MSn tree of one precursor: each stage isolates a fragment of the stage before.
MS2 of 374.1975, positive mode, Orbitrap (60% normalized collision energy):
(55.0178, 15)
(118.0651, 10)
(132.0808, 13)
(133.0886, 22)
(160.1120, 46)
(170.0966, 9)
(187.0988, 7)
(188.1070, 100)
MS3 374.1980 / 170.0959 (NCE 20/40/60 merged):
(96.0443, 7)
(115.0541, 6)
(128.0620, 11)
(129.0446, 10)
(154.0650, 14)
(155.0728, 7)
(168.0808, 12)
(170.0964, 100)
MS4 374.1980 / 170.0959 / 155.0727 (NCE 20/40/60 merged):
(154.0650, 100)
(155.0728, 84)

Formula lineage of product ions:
C22H24N5O+, minus C10H12N4O gives C12H12N+, minus CH3 gives C11H9N+
- Give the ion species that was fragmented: [M+H]+
- Which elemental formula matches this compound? C22H23N5O
- Best-matching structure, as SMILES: Cc1nc(NCc2cccc(N3CCCCC3=O)c2)cc(-c2ccccn2)n1
